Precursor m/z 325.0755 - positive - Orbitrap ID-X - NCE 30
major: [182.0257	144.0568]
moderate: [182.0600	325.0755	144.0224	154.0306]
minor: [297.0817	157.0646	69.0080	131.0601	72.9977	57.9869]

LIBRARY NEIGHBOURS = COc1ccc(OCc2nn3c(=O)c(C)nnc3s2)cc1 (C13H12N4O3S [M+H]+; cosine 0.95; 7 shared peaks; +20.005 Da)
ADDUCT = [M+H]+
FORMULA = C16H12N4O2S
GROUPS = benzene ring
SMILES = c1cc(OCc2nn3c(=O)c(C)nnc3s2)cc2ccccc12
